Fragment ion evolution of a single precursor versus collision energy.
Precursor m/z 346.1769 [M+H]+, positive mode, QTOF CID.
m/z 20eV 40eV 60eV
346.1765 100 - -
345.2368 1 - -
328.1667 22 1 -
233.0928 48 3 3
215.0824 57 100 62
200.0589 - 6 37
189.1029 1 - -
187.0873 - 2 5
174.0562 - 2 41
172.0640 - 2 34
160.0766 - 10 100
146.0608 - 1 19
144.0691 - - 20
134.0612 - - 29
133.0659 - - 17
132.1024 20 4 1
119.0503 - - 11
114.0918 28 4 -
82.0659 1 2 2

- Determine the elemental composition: C18H23N3O4
- SMILES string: COc1cccc(-c2nc(C(=O)N3CC(OC)CC3CO)c(C)[nH]2)c1
